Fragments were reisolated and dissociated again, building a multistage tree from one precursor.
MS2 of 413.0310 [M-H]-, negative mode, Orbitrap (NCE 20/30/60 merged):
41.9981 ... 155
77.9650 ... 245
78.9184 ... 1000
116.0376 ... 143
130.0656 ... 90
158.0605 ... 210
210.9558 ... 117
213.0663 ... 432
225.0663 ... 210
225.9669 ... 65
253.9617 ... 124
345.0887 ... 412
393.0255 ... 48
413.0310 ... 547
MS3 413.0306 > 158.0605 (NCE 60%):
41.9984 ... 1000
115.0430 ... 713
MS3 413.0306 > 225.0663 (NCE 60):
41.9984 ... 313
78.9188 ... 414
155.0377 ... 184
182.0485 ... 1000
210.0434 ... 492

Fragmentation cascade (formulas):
C20H15BrFN2O2- -(C10H7BrFNO)-> C10H8NO-
C20H15BrFN2O2- -(C7H6BrF)-> C13H9N2O2-
- Molecular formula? C20H16BrFN2O2
- SMILES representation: Cn1cc(C(=O)NC2CC2c2ccc(Br)c(F)c2)c2ccccc2c1=O
